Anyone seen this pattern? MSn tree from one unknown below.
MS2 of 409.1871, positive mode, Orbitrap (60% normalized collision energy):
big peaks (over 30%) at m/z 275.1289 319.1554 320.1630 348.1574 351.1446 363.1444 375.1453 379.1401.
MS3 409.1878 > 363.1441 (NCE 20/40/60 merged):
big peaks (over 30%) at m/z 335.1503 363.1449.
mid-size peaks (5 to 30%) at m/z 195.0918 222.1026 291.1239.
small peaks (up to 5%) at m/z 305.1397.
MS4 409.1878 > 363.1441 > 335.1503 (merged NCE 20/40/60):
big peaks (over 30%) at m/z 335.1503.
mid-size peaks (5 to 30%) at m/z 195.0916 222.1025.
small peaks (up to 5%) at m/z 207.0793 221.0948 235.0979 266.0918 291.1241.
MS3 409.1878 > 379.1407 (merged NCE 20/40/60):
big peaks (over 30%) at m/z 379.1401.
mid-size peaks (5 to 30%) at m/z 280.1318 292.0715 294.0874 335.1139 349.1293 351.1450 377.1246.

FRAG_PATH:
C22H25N4O4+ -(C2H6O)-> C20H19N4O3+ -(CO)-> C19H19N4O2+
C22H25N4O4+ -(C2H6)-> C20H19N4O4+
Which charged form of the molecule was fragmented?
[M+H]+
Deduce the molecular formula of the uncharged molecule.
C22H24N4O4
Connectivity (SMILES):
COc1cc(-c2cc(-c3ccncc3)nc(N3CCOCC3)n2)cc(OC)c1OC
